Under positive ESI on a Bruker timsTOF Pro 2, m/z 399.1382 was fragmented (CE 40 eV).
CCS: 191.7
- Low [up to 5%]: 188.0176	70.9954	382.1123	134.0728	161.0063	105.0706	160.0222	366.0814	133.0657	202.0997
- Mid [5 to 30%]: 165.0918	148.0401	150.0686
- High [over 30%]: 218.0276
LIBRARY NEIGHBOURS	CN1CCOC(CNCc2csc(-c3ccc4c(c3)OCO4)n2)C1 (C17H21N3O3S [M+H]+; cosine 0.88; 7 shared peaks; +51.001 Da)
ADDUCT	[M+H]+
NEUTRAL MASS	398.1300
CANDIDATE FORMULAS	C21H22N2O4S (+2.2 ppm), C19H19FN6OS (-4.0 ppm), C15H27O10P (-8.2 ppm), C14H27N2O7PS (+8.2 ppm), C10H26Cl2F2N8S (-9.3 ppm); 164 CHNOPSFCl formulas within 10 ppm
FORMULA	C21H22N2O4S
PRECURSOR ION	C21H23N2O4S+
FRAGMENTS	218.0276 C11H8NO2S+, 188.0176 C10H6NOS+, 165.0918 C10H13O2+, 150.0686 C9H10O2+
SMILES	COc1ccc(CCNCc2csc(-c3ccc4c(c3)OCO4)n2)cc1OC
NAME	{[2-(1,3-dioxaindan-5-yl)-1,3-thiazol-4-yl]methyl}[2-(3,4-dimethoxyphenyl)ethyl]amine
